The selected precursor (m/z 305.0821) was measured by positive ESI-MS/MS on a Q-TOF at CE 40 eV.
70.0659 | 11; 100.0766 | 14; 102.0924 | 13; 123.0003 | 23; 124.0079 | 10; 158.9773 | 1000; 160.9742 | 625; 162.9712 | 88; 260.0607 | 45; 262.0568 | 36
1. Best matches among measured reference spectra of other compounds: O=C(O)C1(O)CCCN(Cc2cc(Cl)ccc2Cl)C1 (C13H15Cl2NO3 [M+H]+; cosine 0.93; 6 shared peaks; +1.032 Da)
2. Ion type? [M+H]+
3. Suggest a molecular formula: C13H18Cl2N2O2
4. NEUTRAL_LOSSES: CH3NO (formamide (or NH3 + CO)) to 260.0607
5. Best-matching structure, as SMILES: COCCN(Cc1cc(Cl)ccc1Cl)C(C)C(N)=O
